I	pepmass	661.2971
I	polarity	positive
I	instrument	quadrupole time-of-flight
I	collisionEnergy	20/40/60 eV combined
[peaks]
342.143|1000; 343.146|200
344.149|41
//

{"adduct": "[2M+Na]+", "formula": "C16H21N3O4"}
